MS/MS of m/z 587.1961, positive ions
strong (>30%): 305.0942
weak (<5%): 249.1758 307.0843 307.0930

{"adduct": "[2M+Na]+", "formula": "C13H18N2O3S", "precursor_ion": "C26H36N4NaO6S2+", "instrument": "Bruker timsTOF Pro 2", "collision_energy": "20 eV", "ccs": "223.5"}
